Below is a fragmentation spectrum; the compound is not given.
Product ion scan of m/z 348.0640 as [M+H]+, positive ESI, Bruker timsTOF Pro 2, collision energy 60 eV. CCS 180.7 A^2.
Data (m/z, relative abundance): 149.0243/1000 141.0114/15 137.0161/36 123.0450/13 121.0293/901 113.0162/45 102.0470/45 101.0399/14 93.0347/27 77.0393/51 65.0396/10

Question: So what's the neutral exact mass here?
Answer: 347.0561
Question: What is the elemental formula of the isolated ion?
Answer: C17H15ClNO5+
Question: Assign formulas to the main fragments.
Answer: 149.0243 C8H5O3+, 137.0161 C8H6Cl+, 121.0293 C7H5O2+, 113.0162 C6H6Cl+, 102.0470 C8H6+, 77.0393 C6H5+
Question: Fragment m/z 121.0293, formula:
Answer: C7H5O2+
Question: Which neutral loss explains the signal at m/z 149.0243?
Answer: C9H10ClNO2
Question: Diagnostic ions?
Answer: 77.0393 = phenyl
Question: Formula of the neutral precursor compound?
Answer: C17H14ClNO5
Question: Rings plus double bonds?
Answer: 11
Question: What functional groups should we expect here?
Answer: carboxylic acid, amide, benzene ring, aryl chloride
Question: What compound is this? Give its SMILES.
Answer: O=C(O)CC(NC(=O)c1ccc2c(c1)OCO2)c1cccc(Cl)c1
